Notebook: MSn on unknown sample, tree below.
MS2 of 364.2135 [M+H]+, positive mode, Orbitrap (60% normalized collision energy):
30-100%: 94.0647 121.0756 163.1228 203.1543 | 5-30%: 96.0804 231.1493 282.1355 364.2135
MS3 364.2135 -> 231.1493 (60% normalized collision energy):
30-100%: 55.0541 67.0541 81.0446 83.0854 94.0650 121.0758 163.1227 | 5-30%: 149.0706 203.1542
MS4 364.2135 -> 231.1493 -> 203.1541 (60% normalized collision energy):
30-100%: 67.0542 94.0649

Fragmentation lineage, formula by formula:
C21H26N5O+ -(C7H7N3)-> C14H19N2O+ -(CO)-> C13H19N2+
Which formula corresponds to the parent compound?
C21H25N5O
Connectivity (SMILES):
O=C(Nc1ccc2[nH]ncc2c1)C1CCn2c(cnc2C2CCCCC2)C1
